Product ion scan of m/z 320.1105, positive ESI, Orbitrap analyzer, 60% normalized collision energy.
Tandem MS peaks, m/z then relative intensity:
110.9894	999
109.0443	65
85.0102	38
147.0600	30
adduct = [M+H]+
formula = C17H18FNO2S
precursor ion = C17H19FNO2S+
fragments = 110.9894 C5H3OS+; 109.0443 C7H6F+; 85.0102 C4H5S+
smiles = O=C(NCC1(c2ccc(F)cc2)CCOCC1)c1ccsc1
